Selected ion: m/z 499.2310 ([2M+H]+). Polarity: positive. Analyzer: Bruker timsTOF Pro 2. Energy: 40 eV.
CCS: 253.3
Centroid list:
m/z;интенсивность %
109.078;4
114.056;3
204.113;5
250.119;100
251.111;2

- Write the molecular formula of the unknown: C12H15N3O3
- Identify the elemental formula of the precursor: C24H31N6O6+
- Rings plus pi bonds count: 7
- Output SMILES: Cc1cncc(NC(=O)C2CCC(C(=O)O)N2)c1
